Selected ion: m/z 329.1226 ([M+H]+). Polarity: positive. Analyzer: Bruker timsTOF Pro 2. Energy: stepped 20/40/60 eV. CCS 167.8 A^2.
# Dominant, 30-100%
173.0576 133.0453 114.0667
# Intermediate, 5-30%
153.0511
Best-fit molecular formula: C14H15F3N4O2. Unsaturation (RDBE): 8. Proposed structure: Cc1nc(CNC(=O)NCc2ccccc2CC(F)(F)F)no1. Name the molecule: 3-[(5-methyl-1,2,4-oxadiazol-3-yl)methyl]-1-{[2-(2,2,2-trifluoroethyl)phenyl]methyl}urea.
